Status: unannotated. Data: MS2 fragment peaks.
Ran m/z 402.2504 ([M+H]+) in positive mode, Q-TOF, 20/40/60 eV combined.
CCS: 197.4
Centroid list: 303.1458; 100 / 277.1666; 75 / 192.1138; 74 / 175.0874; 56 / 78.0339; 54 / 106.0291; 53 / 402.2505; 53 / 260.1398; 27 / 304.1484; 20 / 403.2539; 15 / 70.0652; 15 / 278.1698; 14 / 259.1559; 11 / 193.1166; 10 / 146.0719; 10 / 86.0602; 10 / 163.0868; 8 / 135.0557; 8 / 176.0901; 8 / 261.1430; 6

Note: [M+H]+ assumed; M = 402.2504 - 1.0073 = 401.2431 Da.
My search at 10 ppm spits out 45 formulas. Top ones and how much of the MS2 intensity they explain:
C21H31N5O3 +1.1 ppm, 93%
C15H32N9O2P +3.7 ppm, 84%
C19H30F3N5O +7.2 ppm, 91%
Scoring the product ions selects C21H31N5O3 (mass error +1.1 ppm, RDBE 9).
Fragment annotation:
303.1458 C15H19N4O3+, loss of C6H13N
277.1666 C14H21N4O2+, loss of C7H11NO
192.1138 C10H14N3O+, loss of C11H18N2O2
175.0874 C10H11N2O+, loss of C11H21N3O2
78.0339 C5H4N+, loss of C16H28N4O3
This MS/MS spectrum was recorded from O=C(CCCNC(=O)NC1CCCCC1)NC1CCN(C(=O)c2ccccn2)C1, which has the formula C21H31N5O3.
